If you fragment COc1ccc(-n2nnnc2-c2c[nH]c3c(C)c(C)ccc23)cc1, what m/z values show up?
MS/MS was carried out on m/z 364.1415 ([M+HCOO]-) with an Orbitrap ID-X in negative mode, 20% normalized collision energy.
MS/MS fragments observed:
MZ: 42.0095,290.1307,318.1370
rel_int: 8,56,100
